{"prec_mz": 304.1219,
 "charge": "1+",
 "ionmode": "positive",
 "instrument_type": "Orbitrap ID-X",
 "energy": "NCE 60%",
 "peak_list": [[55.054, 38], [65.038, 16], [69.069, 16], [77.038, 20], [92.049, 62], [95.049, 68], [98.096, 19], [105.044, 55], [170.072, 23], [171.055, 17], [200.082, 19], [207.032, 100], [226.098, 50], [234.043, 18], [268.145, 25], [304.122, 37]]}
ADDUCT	[M+H]+
NEUTRAL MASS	303.1138
DIAGNOSTIC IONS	77.038 = phenyl
FORMULA	C16H18ClN3O
GROUPS	aniline nitrogen; benzene ring; piperidine; aryl chloride
SMILES	CC1CCN(c2cnn(-c3ccccc3)c(=O)c2Cl)CC1
